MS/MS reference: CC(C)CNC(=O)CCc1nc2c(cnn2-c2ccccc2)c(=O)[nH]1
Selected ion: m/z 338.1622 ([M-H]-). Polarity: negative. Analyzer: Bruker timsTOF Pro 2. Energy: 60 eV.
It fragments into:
64.007|2
65.015|7
65.999|6
117.046|8
141.046|100
168.057|2
209.047|6 = C11H5N4O-
211.061|2 = C11H7N4O-
237.078|23 = C13H9N4O-
Ion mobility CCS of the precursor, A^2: 185.6
